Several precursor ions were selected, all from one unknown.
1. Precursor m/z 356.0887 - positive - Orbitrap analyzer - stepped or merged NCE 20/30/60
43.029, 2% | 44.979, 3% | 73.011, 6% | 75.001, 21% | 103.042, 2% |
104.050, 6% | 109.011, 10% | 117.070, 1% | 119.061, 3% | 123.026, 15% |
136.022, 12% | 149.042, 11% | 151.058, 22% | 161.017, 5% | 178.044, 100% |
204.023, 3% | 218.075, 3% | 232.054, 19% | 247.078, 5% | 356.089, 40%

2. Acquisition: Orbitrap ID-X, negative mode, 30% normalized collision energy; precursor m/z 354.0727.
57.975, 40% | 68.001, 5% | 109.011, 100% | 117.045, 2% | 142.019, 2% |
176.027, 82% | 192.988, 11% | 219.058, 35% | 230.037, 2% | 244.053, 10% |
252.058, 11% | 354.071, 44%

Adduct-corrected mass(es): 355.0814 from 356.0887 as [M+H]+; 355.0800 from 354.0727 as [M-H]-.
FORMULA: C18H17N3OS2
FRAGMENTS: from the [M-H]- precursor, 109.011 C6H5S-
SMILES: CCC(Sc1ccccc1)C(=O)Nc1nnc(-c2ccccc2)s1
